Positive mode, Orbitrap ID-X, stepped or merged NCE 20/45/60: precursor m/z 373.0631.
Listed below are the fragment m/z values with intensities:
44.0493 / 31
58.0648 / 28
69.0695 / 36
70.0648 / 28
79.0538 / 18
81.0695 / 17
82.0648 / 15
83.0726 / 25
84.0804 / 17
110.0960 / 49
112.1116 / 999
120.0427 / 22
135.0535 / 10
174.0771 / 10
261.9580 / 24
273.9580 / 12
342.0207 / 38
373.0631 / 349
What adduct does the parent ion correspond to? [M+H]+
Which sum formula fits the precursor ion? C12H18IN6+
Give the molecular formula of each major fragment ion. 342.0207 C11H13IN5+; 112.1116 C7H14N+; 110.0960 C7H12N+; 69.0695 C5H9+; 44.0493 C2H6N+
Formula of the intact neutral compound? C12H17IN6
Suggested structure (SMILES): CN1CCC(Cn2nc(I)c3c(N)ncnc32)CC1
